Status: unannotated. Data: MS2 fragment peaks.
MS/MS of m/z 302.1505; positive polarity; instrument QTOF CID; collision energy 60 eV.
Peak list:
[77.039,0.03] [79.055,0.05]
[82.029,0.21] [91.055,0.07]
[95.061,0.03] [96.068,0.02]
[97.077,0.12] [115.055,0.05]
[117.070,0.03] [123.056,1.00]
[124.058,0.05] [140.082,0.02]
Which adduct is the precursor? [M+H]+. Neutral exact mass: 301.1426. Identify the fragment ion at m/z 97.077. C5H9N2+. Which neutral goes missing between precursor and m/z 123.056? C10H13NO2. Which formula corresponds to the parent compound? C16H19N3O3. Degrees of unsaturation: 9. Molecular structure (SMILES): CCC(NC(=O)c1cn(C)nc1C)(C(=O)O)c1ccccc1.
